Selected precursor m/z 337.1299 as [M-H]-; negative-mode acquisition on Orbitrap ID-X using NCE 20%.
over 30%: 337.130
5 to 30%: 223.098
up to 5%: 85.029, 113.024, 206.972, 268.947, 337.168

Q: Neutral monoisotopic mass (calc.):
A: 338.1379
Q: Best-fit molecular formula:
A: C18H18N4O3
Q: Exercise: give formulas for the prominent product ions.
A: 223.098 C13H11N4-
Q: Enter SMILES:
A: c12ncc(NC(=O)C3(O)CCOC3)cc1c(C)nn2-c1ccccc1
